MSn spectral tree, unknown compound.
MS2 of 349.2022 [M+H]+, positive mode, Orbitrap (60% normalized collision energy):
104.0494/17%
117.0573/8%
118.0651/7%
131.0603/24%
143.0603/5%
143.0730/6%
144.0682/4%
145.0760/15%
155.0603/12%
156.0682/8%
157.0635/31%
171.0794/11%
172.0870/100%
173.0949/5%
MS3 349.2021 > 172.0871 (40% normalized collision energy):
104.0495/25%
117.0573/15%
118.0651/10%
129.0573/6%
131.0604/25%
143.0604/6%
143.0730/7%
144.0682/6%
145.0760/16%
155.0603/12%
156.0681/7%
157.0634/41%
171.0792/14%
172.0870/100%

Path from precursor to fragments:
C21H25N4O+ -(C11H15NO)-> C10H10N3+
FORMULA	C21H24N4O
SMILES	Cn1cc(CNCC2(O)CCCc3ccccc32)c(-c2ccncc2)n1
